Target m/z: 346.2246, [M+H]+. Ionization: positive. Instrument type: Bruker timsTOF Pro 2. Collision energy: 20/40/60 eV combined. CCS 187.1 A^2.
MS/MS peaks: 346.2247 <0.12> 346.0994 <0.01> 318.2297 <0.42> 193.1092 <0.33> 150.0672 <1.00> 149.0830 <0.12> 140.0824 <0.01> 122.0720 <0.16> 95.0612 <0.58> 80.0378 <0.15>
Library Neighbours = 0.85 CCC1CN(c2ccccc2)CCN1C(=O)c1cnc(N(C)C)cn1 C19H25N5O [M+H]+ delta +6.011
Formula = C18H27N5O2
Fragments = 318.2297 C17H28N5O+, 193.1092 C9H13N4O+, 150.0672 C7H8N3O+, 122.0720 C6H8N3+, 95.0612 C5H7N2+
Smiles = CN(C)c1cnc(C(=O)N2CCNC(=O)C2CC2CCCCC2)cn1
